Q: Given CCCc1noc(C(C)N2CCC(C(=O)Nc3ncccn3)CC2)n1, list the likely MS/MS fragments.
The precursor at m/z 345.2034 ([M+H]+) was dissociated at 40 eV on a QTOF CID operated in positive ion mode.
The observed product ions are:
138.0920 : 100% <C8H12NO+>
233.1403 : 62% <C12H17N4O+>
110.0973 : 17% <C7H12N+>
96.0567 : 4% <C4H6N3+>
122.0721 : 3% <C6H8N3+>
190.0983 : 3% <C10H12N3O+>
